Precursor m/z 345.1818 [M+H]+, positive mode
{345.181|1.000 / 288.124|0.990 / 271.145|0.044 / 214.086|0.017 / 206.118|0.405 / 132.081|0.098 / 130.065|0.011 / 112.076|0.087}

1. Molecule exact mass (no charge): 344.1736
2. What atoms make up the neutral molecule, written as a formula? C19H24N2O4
3. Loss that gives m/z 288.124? C3H7N
4. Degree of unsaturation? 9
5. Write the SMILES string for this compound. C1(C(=O)N2CCC(C(=O)OCC)c3ccccc32)CC(=O)N(CC)C1
6. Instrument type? Bruker timsTOF Pro 2
7. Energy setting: 20 eV
8. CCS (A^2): 258.9
